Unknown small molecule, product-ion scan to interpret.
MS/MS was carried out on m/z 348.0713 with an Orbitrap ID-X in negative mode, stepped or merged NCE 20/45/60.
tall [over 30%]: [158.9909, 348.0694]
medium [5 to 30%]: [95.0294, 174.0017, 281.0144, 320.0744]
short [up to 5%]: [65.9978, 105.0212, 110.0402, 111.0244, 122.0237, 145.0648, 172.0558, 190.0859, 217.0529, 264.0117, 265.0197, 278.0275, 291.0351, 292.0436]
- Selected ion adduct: [M-H]-
- Monoisotopic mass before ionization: 349.0784
- What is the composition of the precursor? C17H15FNO4S-
- Peak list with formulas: 281.0144 C15H7NO3S-
- Formula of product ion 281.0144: C15H7NO3S-
- The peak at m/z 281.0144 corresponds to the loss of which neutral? C2H8FO
- Identify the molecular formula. C17H16FNO4S
- What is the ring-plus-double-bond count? 10
- Does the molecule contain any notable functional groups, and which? aniline nitrogen; sulfonamide; benzene ring; aryl fluoride
- Structure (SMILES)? C1CCC2(C1)Oc1ccc(NS(=O)(=O)c3ccc(F)cc3)cc1O2
